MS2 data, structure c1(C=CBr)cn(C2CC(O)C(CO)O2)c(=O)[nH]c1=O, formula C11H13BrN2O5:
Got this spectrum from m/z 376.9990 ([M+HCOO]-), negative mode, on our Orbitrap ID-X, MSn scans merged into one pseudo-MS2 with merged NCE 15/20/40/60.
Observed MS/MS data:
41.9982	6	CNO-
44.9977	2
78.9185	100	Br-
150.9153	5
194.9048	3
240.9098	3
330.9920	86
